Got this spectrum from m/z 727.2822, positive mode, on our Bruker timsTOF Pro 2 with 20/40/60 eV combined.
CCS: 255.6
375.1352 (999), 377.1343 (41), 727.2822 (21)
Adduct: [2M+Na]+
Formula: C17H24N2O4S
